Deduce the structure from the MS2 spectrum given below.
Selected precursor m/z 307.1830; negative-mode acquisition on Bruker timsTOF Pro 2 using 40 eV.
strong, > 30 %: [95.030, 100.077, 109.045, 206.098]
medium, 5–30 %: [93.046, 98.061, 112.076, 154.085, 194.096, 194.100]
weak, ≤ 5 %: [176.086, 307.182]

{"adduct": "[M-H]-", "neutral_mass": "308.1900", "precursor_ion": "C17H24FN2O2-", "fragments": "112.076 C6H10NO-, 100.077 C5H10NO-, 95.030 C6H4F-", "formula": "C17H25FN2O2", "rdbe": "6", "groups": "amide; benzene ring; aryl fluoride", "smiles": "CCCNC(=O)CCCC(=O)NC(C)(C)c1ccc(F)cc1"}
